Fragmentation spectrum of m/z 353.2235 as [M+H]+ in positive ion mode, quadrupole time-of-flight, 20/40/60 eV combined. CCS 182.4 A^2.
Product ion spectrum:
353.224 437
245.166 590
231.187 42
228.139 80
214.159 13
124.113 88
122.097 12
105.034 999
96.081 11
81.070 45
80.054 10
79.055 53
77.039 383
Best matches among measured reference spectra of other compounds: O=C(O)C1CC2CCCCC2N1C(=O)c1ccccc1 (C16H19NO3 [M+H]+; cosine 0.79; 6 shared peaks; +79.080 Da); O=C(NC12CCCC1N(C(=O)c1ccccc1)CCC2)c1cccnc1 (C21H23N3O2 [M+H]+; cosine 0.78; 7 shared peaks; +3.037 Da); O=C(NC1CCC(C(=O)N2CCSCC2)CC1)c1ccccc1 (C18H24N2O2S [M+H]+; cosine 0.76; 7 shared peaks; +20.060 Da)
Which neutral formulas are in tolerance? C17H31F3N2S (+0.6 ppm), C14H30ClFN6O (+2.4 ppm), C13H30FN6O2P (+2.9 ppm), C22H28N2O2 (+3.3 ppm); 30 CHNOPSFCl formulas within 10 ppm
Formula: C22H28N2O2
Which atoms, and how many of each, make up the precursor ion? C22H29N2O2+
Structure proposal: C1CC(C2(NC(=O)CCCCC#C)CC2)CCN1C(=O)c1ccccc1
Exam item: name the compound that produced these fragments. N-[1-(1-benzoylpiperidin-4-yl)cyclopropyl]hept-6-ynamide
